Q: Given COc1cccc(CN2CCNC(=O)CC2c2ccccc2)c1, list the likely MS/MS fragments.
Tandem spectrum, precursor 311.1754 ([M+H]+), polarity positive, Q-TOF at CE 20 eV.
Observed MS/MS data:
DOMINANT, above 30% of base peak: 121.065, 174.092, 311.176. INTERMEDIATE, 5-30%: 131.050, 207.113, 294.149. MINOR, below 5%: 226.124.
